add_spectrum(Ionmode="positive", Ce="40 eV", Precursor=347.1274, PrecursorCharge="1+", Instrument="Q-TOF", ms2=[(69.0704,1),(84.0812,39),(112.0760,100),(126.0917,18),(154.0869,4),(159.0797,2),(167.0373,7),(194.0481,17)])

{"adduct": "[M+H]+", "formula": "C17H19ClN4O2", "smiles": "CC(=O)N1CCCC(C(=O)Nc2cccc(Cl)c2-n2cccn2)C1"}
